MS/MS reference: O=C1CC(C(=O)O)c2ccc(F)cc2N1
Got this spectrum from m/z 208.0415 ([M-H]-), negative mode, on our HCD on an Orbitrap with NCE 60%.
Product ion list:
- 134.0409 100%
- 162.0358 76%
- 41.9981 39%
- 149.0280 34%
- 126.0346 32%
- 41.0029 29%
- 146.0409 26%
- 142.0295 26%
- 136.0565 14%
- 116.0503 14%
- 164.0515 10%
- 114.0346 9%
- 110.0408 5%
- 90.0344 5%
- 144.0451 3%
